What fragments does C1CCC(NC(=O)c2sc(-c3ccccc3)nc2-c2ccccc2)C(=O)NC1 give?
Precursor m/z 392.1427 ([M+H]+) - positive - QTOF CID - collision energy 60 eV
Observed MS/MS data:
Mz 84.081 RelativeIntensity 16 label C5H10N+
Mz 89.039 RelativeIntensity 15
Mz 91.055 RelativeIntensity 20
Mz 104.050 RelativeIntensity 4 label C7H6N+
Mz 117.058 RelativeIntensity 3
Mz 133.011 RelativeIntensity 100
Mz 135.007 RelativeIntensity 5
Mz 135.027 RelativeIntensity 13
Mz 236.053 RelativeIntensity 11 label C15H10NS+
Mz 238.069 RelativeIntensity 13 label C15H12NS+
Mz 264.048 RelativeIntensity 14 label C16H10NOS+
Mz 281.075 RelativeIntensity 4 label C16H13N2OS+
